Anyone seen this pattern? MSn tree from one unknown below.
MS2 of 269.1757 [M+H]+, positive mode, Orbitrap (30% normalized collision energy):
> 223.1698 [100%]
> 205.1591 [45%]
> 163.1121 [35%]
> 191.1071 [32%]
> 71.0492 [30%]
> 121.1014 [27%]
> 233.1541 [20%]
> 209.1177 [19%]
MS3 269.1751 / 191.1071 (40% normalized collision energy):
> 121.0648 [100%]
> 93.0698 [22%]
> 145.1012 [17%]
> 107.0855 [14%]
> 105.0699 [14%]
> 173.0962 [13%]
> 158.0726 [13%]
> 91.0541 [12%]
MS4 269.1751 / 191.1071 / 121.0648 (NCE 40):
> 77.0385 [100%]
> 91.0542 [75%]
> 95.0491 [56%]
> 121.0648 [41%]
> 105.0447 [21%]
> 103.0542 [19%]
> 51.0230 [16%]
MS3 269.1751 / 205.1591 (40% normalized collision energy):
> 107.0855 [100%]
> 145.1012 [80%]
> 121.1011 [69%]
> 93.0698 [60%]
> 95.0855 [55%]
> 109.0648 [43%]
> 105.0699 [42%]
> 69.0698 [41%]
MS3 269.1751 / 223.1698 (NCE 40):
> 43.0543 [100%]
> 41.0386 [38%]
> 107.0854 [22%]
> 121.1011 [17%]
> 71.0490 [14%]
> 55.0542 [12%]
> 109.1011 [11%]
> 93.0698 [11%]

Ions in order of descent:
C15H25O4+, minus C3H10O2 gives C12H15O2+, minus C4H6O gives C8H9O+
C15H25O4+, minus CH4O3 gives C14H21O+
C15H25O4+, minus CH2O2 gives C14H23O2+
formula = C15H24O4
name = Acoric acid
smiles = CC(C)C(=O)C1(C(C)CC(=O)O)CCC(C)C(=O)C1
